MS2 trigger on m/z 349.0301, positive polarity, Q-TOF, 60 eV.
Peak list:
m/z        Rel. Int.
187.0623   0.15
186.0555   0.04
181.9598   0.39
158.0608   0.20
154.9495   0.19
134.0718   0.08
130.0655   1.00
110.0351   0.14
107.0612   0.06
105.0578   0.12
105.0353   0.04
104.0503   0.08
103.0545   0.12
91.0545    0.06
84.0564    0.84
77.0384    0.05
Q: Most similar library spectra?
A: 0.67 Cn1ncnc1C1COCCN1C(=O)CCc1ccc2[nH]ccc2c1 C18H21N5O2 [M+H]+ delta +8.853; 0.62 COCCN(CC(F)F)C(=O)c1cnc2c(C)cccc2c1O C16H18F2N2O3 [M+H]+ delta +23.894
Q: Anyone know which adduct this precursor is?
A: [M+H]+
Q: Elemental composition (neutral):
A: C14H13BrN4O2
Q: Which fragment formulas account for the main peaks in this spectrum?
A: 181.9598 C7H5BrN+, 130.0655 C9H8N+, 84.0564 C3H6N3+
Q: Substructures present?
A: amide; lactam; benzene ring; pyrazole; aryl bromide
Q: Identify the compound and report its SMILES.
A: O=C(Nc1cc[nH]n1)C1CCN(c2ccccc2Br)C1=O
